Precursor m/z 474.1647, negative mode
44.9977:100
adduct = [M+HCOO]-
neutral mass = 429.1664
candidate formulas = C23H22F3N3O2 (+0.2 ppm), C16H31NO10S (-0.9 ppm), C13H20F5N9O2 (+1.1 ppm); 76 CHNOPSFCl formulas within 5 ppm
formula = C23H22F3N3O2
smiles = O=C(c1ccc(-n2ccc(C(F)(F)F)n2)cc1)N1CCC(C(O)c2ccccc2)CC1
instrument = Orbitrap ID-X
collision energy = NCE 60%
